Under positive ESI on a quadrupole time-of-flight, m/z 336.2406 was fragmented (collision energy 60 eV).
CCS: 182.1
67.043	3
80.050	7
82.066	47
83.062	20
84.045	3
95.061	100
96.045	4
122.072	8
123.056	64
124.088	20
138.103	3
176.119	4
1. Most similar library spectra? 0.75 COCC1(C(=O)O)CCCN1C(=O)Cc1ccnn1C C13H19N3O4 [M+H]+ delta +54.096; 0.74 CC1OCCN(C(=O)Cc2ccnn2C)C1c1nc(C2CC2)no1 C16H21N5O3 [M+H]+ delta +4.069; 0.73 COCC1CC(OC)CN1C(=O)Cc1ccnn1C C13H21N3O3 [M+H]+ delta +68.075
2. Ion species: [M+H]+
3. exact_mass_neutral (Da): 335.2321
4. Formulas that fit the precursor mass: C14H30FN5O3 (+0.2 ppm), C17H29N5O2 (+3.6 ppm), C17H37NOS2 (+5.0 ppm), C12H30ClN9 (+6.1 ppm), C22H29N3 (-8.4 ppm); 10 CHNOPSFCl formulas within 10 ppm
5. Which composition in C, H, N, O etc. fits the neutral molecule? C17H29N5O2
6. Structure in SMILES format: C1CC(NC(=O)C(C)C)CCN1C(=O)C(c1cncn1C)N(C)C
